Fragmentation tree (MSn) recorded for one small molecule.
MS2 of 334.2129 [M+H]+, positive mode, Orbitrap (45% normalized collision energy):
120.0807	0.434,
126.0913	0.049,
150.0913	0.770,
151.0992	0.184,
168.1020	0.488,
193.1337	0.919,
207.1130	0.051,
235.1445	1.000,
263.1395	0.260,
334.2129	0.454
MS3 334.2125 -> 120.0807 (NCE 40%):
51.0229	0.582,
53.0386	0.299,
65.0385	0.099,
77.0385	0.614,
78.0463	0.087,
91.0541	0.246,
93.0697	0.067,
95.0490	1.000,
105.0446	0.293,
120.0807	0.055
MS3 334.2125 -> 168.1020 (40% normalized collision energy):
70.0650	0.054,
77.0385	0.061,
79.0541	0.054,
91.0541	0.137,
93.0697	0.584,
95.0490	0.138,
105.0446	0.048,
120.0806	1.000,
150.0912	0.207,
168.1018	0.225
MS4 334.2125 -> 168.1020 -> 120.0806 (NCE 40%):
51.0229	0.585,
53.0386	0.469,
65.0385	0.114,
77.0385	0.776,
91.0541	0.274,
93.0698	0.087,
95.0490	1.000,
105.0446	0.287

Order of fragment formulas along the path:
C18H28N3O3+ -(C10H18N2O3)-> C8H10N+
C18H28N3O3+ -(C9H14N2O)-> C9H14NO2+ -(CH4O2)-> C8H10N+
FORMULA	C18H27N3O3
NAME	4-[(4-methoxy-3,5-dimethylpyridin-2-yl)methyl]-2-(pyrrolidine-1-carbonyl)morpholine
SMILES	COc1c(C)cnc(CN2CCOC(C(=O)N3CCCC3)C2)c1C
